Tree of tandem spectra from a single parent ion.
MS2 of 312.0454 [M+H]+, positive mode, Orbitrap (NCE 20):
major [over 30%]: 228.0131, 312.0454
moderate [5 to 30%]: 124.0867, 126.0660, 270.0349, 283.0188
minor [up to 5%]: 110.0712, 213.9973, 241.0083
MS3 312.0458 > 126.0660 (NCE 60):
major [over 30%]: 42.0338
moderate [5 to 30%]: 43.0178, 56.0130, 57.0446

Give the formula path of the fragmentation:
C11H15BrN5O+ -(C6H7BrN2)-> C5H8N3O+
Determine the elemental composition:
C11H14BrN5O
Structure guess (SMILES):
Cc1nc(CN2CC(Cn3cc(Br)cn3)C2)no1
